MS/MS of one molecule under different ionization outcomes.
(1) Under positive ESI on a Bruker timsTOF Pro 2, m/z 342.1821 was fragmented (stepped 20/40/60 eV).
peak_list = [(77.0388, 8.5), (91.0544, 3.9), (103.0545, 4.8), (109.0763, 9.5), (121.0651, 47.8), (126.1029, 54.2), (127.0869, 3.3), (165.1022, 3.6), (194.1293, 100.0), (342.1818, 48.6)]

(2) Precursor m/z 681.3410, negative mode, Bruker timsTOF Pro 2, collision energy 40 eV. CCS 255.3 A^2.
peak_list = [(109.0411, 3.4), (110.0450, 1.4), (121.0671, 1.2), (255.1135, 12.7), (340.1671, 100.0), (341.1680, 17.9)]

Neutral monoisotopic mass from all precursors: 341.1748 from 342.1821 as [M+H]+, 341.1741 from 681.3410 as [2M-H]-.
FORMULA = C19H23N3O3
FRAGMENTS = from the [2M-H]- precursor, 340.1671 C19H22N3O3-; 109.0411 C5H5N2O-
NAME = 1-[3-(5-cyclopropyl-1,2,4-oxadiazol-3-yl)piperidin-1-yl]-2-(3-hydroxy-4-methylphenyl)ethan-1-one
SMILES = Cc1ccc(CC(=O)N2CCCC(c3noc(C4CC4)n3)C2)cc1O
